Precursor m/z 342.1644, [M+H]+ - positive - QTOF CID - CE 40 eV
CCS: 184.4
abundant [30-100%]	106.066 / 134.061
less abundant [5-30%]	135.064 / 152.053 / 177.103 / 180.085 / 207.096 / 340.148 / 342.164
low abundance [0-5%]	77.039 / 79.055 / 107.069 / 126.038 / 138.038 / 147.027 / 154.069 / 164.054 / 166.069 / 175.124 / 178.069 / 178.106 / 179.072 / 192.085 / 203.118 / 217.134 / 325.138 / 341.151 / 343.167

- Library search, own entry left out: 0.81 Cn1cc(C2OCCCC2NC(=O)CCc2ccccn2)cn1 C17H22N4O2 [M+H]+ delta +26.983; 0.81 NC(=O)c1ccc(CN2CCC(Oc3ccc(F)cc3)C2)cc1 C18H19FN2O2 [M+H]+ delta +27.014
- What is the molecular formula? C19H23N3OS
- Can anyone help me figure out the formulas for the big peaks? 217.134 C13H17N2O+; 207.096 C11H15N2S+; 180.085 C10H14NS+; 178.069 C10H12NS+; 177.103 C10H13N2O+; 152.053 C8H10NS+; 134.061 C8H8NO+; 106.066 C7H8N+
- RDBE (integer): 10
- Name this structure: 4-[(3-{4H,5H,6H-cyclopenta[d][1,3]thiazol-2-yl}piperidin-1-yl)methyl]benzamide
- Predicted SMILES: c1cc(CN2CCCC(c3nc4c(s3)CCC4)C2)ccc1C(N)=O
